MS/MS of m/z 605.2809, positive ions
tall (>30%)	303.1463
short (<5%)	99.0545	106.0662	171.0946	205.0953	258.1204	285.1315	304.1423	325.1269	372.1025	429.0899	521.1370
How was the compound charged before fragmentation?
[2M+H]+
What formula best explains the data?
C15H18N4O3
Major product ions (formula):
303.1463 C15H19N4O3+
Write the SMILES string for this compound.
Cc1cc(NC(=O)CN(C)C(=O)C(N)c2ccccc2)no1
Instrument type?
Bruker timsTOF Pro 2
Which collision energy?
20 eV
CCS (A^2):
233.9
